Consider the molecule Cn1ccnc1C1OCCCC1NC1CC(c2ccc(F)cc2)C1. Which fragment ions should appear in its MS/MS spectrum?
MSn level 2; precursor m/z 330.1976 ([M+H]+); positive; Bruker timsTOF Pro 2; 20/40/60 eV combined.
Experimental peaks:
mass: 95.0614 96.0693 109.0457 123.0574 137.0717 149.0767 165.1029 330.1981
Relative: 22 12 20 5 9 14 58 100
ann: - [C5H8N2+] [C7H6F+] [C6H7N2O+] [C7H9N2O+] [C10H10F+] [C9H13N2O+] [C19H25FN3O+]
CCS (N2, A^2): 179.6
